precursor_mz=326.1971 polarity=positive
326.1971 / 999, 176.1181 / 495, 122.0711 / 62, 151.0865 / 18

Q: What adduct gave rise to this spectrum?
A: [M+H]+
Q: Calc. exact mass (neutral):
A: 325.1903
Q: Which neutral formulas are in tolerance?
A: C18H31NS2 (+0.1 ppm), C14H28FNO6 (-0.7 ppm), C18H23N5O (-1.3 ppm), C10H25ClFN9 (-2.2 ppm), C13H23F4N5 (+2.7 ppm); 10 CHNOPSFCl formulas within 5 ppm
Q: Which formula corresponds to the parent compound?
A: C18H23N5O
Q: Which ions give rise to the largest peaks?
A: 176.1181 C10H14N3+, 122.0711 C6H8N3+
Q: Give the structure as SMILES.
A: Cc1ccnc(N2CCC(n3nc4c(cc3=O)CCCC4)CC2)n1
Q: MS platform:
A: Orbitrap ID-X
Q: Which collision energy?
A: NCE 20
